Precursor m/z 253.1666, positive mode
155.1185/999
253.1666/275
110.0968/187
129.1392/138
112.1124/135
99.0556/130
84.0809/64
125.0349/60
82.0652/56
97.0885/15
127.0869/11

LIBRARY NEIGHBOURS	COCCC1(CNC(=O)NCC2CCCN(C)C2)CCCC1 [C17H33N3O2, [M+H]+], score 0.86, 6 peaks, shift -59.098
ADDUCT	[M+H]+
CANDIDATE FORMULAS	C9H21FN4O3 (-1.8 ppm), C12H20N4O2 (+2.8 ppm), C10H25N2O3P (-3.8 ppm), C11H25ClN2O2 (-4.5 ppm), C7H21ClN8 (+6.2 ppm); 6 CHNOPSFCl formulas within 10 ppm
FORMULA	C12H20N4O2
PRECURSOR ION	C12H21N4O2+
FRAGMENTS	155.1185 C8H15N2O+, 129.1392 C7H17N2+, 112.1124 C7H14N+, 110.0968 C7H12N+, 99.0556 C4H7N2O+
SMILES	CCN1CCC(CNC(=O)Nc2cc(C)on2)C1
NAME	3-[(1-ethylpyrrolidin-3-yl)methyl]-1-(5-methyl-1,2-oxazol-3-yl)urea
INSTRUMENT	Bruker timsTOF Pro 2
COLLISION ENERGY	20/40/60 eV combined
CCS	156.5
